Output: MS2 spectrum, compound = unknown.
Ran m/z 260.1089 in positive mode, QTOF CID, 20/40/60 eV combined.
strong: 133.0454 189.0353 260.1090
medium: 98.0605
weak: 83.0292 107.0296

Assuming [M+H]+, what neutral mass results? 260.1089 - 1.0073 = 259.1016 Da.
16 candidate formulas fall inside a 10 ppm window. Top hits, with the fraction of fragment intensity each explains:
C15H14FNO2 +3.0 ppm, 100%
C8H11F2N7O +8.9 ppm, 100%
C10H17N3O3S +9.9 ppm, 100%
Both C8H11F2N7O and C15H14FNO2 rationalize the MS/MS pattern to the same extent, and the correct formula is C15H14FNO2 (+3.0 ppm, RDBE 9).
Diagnostic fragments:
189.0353 C11H6FO2+, loss of pyrrolidine (C4H9N)
133.0454 C9H6F+, loss of C6H9NO2
98.0605 C5H8NO+, loss of C10H7FO
Fragmentation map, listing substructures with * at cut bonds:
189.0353 *C(=O)c1ccc(-c2ccccc2F)o1
98.0605 *C(=O)N1CCCC1
Note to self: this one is c1(F)ccccc1-c1ccc(C(=O)N2CCCC2)o1, C15H14FNO2.
